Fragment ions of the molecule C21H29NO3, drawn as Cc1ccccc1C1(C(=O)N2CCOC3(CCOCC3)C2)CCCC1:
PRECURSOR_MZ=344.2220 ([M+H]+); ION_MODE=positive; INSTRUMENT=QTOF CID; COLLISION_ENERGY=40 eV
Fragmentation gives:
mz  I(rel)  ion
67.054  73  C5H7+
97.065  47  C6H9O+
105.070  999  C8H9+
117.070  25  C9H9+
158.118  27  C8H16NO2+
159.117  940  C12H15+
344.223  62  C21H30NO3+
CCS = 179.5
